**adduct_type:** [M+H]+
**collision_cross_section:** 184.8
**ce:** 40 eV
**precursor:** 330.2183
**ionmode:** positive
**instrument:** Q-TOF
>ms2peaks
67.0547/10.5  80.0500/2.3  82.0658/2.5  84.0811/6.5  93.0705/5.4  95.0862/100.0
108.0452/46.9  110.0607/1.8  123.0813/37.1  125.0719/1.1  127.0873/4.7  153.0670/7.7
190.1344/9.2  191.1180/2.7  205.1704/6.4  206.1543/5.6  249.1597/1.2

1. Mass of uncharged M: 329.2103
2. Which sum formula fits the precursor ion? C19H28N3O2+
3. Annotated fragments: 190.1344 C11H16N3+; 123.0813 C8H11O+; 108.0452 C6H6NO+; 95.0862 C7H11+; 67.0547 C5H7+
4. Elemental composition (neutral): C19H27N3O2
5. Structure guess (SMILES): Cn1cccc1C(=O)NCC1CCCN1C(=O)C12CCCCC1C2
